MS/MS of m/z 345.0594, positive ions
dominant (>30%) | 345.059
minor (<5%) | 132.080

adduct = [M+H]+
neutral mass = 344.0524
formula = C17H17BrN2O
smiles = O=C(Cc1ccc(Br)cc1)NCc1ccc(C2CC2)nc1
instrument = Orbitrap ID-X
collision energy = NCE 20%
